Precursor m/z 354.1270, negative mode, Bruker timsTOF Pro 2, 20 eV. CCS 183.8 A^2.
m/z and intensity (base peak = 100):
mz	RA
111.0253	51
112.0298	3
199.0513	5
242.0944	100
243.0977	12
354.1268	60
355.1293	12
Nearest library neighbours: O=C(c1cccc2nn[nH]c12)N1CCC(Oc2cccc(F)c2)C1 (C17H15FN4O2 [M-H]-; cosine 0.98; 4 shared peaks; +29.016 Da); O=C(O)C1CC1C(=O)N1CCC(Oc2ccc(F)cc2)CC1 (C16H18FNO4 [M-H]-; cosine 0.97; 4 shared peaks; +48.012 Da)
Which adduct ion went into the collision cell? [M-H]-
What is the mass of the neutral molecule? 355.1332
Candidate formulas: C8H21ClF3N7O3 (-1.1 ppm), C18H23ClFNO3 (-2.2 ppm), C19H18FN3O3 (+3.0 ppm); 72 CHNOPSFCl formulas within 10 ppm
Elemental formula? C19H18FN3O3
SMILES: O=C(CCc1nc2ccccc2c(=O)[nH]1)NCCOc1ccccc1F
